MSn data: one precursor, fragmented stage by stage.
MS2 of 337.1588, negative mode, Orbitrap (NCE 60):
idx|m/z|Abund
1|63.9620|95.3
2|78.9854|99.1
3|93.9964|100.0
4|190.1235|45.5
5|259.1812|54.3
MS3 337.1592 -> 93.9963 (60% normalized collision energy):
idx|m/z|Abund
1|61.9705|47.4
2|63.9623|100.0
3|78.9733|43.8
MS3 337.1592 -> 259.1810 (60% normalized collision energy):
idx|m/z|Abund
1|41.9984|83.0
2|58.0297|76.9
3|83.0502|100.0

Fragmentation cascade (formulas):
C17H25N2O3S- -(C16H21NO)-> CH4NO2S-
C17H25N2O3S- -(CH2O2S)-> C16H23N2O-
{"adduct": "[M-H]-", "formula": "C17H26N2O3S", "name": "1-methanesulfonyl-N-[1-(4-methylphenyl)propyl]piperidine-3-carboxamide", "smiles": "c1cc(C(CC)NC(=O)C2CCCN(S(C)(=O)=O)C2)ccc1C"}
